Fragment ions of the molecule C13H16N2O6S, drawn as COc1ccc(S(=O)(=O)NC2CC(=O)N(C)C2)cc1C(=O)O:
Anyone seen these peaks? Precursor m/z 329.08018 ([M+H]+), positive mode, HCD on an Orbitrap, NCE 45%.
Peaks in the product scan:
strong (>30%): 69.04466 [C3H5N2+] 96.04435 [C5H6NO+] 135.04407 [C8H7O2+] 151.03899 [C8H7O3+] 199.00597 [C8H7O4S+]
medium (5-30%): 53.03857 [C4H5+] 70.05250 [C3H6N2+] 84.04434 [C4H6NO+] 95.04910 [C6H7O+] 98.06004 [C5H8NO+] 111.05524 [C5H7N2O+] 112.06309 [C5H8N2O+] 136.01547 [C7H4O3+] 163.05028 167.03401 214.01703 [C8H8NO4S+]
